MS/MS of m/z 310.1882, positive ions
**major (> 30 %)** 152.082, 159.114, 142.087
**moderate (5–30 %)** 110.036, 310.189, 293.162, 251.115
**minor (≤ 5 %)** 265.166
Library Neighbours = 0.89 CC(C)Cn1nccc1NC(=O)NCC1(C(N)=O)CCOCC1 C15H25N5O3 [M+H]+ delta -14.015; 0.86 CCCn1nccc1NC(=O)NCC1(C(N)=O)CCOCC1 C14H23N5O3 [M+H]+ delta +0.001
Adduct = [M+H]+
Neutral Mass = 309.1801
Candidate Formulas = C14H23N5O3 (+2.7 ppm), C14H31NO2S2 (+4.2 ppm), C14H23F4N3 (-6.1 ppm), C13H27NO7 (+7.0 ppm); 13 CHNOPSFCl formulas within 10 ppm
Formula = C14H23N5O3
Neutral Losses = H3N (ammonia) to 293.162
Rdbe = 6
Smiles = CC(C)n1nccc1NC(=O)NCC1(C(N)=O)CCOCC1
Instrument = Bruker timsTOF Pro 2
Collision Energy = 20 eV
Ccs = 173.9
